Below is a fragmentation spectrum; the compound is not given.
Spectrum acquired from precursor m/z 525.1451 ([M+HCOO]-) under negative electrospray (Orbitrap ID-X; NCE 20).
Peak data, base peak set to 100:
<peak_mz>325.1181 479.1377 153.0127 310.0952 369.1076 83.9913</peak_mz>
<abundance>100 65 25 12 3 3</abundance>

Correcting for [M+HCOO]-, the parent compound comes out at 525.1451 - 44.9982 = 480.1469 Da.
Elemental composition C24H24N4O5S (+0.3 ppm, RDBE 15), picked from 181 formulas within 5 ppm.
MS2 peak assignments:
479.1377 C24H23N4O5S-, loss of formic acid from the adduct (CH2O2)
153.0127 C6H5N2OS-, loss of C19H20N2O6
Bond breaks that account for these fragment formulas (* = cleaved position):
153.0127 *C(=O)NC(C)c1nccs1
Confirmed: c1(OC)cc2c(Oc3ccc(NC(=O)NC(C)c4nccs4)c(OC)c3)ccnc2cc1OC (C24H24N4O5S).
Chemical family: Ethers
